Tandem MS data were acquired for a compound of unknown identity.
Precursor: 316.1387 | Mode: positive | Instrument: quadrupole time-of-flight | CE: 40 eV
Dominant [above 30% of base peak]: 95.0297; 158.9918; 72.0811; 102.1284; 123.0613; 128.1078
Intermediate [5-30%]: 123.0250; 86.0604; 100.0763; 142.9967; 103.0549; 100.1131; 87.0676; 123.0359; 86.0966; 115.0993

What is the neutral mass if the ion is [M+H]+? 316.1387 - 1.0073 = 315.1314 Da.
Accurate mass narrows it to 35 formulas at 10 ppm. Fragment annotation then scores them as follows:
C15H20ClF2N3 +0.1 ppm, 65%
C13H16F3N5O +2.3 ppm, 81%
C15H22FNO3S +3.1 ppm, 96%
C12H18FN5O4 -9.1 ppm, 85%
The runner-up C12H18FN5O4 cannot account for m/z 158.9918, which C15H22FNO3S explains as C6H4FO2S+.
With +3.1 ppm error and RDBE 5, C15H22FNO3S fits the fragments better than the alternatives.
Top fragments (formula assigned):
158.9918 C6H4FO2S+, loss of C9H19NO
128.1078 C7H14NO+, loss of C8H9FO2S
102.1284 C6H16N+, loss of C9H7FO3S
95.0297 C6H4F+, loss of C9H19NO3S
72.0811 C4H10N+, loss of C11H13FO3S
Cleaved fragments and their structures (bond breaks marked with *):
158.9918 *S(=O)(=O)c1ccc(F)cc1
128.1078 *C(=O)N(CCC)CCC
102.1284 *N(CCC)CCC
95.0297 *c1ccc(F)cc1
Formula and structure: C15H22FNO3S; C(C)(C(=O)N(CCC)CCC)S(=O)(=O)c1ccc(F)cc1
